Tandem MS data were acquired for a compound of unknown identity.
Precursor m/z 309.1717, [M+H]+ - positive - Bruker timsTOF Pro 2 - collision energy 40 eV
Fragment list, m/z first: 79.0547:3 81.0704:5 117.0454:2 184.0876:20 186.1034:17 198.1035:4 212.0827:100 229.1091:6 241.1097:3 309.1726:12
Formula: C18H20N4O
Smiles: O=C(c1ccc(-c2nc(C3CC3)n[nH]2)cc1)N1CC2CCC1C2
